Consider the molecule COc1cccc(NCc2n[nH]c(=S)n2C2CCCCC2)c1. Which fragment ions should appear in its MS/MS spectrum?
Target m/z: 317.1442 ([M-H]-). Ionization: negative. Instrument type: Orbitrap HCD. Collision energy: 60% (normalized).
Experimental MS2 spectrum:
large:
57.975
medium:
107.037, 122.060
small:
113.005, 182.075
